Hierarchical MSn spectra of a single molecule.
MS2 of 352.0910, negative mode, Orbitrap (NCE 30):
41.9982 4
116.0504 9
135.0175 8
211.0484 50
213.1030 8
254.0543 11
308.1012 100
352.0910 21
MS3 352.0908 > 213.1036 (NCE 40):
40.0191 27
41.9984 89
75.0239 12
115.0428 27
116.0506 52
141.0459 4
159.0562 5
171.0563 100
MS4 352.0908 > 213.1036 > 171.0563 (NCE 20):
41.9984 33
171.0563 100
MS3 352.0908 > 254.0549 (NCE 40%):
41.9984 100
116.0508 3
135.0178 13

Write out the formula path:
C16H13F3N3O3- -(C5H6O2)-> C11H7F3N3O-
1. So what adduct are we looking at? [M-H]-
2. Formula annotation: C16H14F3N3O3
3. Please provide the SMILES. O=C(O)C1CCN(C(=O)c2cccc(-n3ccc(C(F)(F)F)n3)c2)C1
